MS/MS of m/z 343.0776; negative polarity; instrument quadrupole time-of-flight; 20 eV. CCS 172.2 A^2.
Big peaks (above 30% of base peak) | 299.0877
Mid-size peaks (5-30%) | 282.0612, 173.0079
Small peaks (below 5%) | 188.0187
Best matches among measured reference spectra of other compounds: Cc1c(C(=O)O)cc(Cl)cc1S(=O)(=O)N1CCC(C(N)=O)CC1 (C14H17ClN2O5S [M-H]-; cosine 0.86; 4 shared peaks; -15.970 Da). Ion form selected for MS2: [M-H]-. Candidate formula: C14H17FN2O5S. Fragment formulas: 299.0877 C13H16FN2O3S-, 282.0612 C13H13FNO3S-, 173.0079 C7H6FO2S-. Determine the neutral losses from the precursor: CO2 (carbon dioxide) to 299.0877. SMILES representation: c1(C(=O)O)cc(S(=O)(=O)NCC2(CC(N)=O)CC2)cc(C)c1F.
